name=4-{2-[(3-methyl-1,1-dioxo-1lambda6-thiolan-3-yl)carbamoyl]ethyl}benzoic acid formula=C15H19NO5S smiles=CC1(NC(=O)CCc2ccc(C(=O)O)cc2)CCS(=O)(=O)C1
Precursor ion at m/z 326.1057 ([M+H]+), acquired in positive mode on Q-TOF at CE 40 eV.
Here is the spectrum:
m/z	77.0397	79.0552	103.0551	105.0709	107.0499	131.0500	135.0449	149.0604	308.0951
height	5	6	14	25	3	100	6	27	7
ann	C6H5+	C6H7+	C8H7+	C8H9+	C7H7O+	C9H7O+	C8H7O2+	C9H9O2+	C15H18NO4S+
